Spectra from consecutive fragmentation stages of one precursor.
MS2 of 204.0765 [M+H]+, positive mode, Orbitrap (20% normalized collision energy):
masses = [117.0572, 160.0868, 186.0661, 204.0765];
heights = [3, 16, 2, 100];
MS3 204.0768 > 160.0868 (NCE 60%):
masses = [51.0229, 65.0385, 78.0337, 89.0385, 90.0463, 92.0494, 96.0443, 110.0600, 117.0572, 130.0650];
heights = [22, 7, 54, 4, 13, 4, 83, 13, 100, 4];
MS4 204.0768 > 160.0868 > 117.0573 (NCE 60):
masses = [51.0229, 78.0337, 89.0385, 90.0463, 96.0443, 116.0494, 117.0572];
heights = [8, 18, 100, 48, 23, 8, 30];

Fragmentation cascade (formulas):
C10H10N3O2+ -(CO2)-> C9H10N3+ -(CH3N2)-> C8H7N+
FORMULA: C10H9N3O2
SMILES: n1(-c2ccccn2)ncc(C(=O)O)c1C
